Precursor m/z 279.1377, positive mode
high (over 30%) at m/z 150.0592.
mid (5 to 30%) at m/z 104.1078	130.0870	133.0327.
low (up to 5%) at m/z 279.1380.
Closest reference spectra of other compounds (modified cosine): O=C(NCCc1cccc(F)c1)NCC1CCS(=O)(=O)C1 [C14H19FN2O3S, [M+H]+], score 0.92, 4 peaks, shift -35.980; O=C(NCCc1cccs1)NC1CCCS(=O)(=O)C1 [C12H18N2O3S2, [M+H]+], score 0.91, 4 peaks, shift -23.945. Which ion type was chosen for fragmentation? [M+H]+. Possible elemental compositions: C11H22N2O4S (+1.4 ppm), C14H21F3S (-4.3 ppm), C7H15F5N6 (+9.3 ppm), C11H19FN2O5 (+9.4 ppm); 24 CHNOPSFCl formulas within 10 ppm. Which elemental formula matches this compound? C11H22N2O4S. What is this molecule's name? 1-(1,1-dioxo-1lambda6-thian-3-yl)-3-[(2S)-1-hydroxy-3-methylbutan-2-yl]urea. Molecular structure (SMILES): CC(C)C(CO)NC(=O)NC1CCCS(=O)(=O)C1. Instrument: Bruker timsTOF Pro 2. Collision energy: stepped 20/40/60 eV. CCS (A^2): 166.7.
